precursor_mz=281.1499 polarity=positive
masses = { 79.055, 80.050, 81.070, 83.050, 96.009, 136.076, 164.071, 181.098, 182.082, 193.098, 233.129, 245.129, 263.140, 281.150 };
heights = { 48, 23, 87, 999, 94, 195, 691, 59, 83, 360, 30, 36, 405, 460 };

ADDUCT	[M+H]+
NEUTRAL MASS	280.1423
CANDIDATE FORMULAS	C14H26ClFS (-0.6 ppm), C14H20N2O4 (+1.1 ppm), C13H25ClO4 (-5.4 ppm); 18 CHNOPSFCl formulas within 10 ppm
FORMULA	C14H20N2O4
FRAGMENTS	263.140 C14H19N2O3+; 193.098 C10H13N2O2+; 164.071 C9H10NO2+; 136.076 C8H10NO+; 83.050 C5H7O+
SMILES	O=C(NCC1(O)CCOC1)c1coc(C2CCCC2)n1
NAME	2-cyclopentyl-N-[(3-hydroxyoxolan-3-yl)methyl]-1,3-oxazole-4-carboxamide
INSTRUMENT	Bruker timsTOF Pro 2
COLLISION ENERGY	20/40/60 eV combined
CCS	169.8
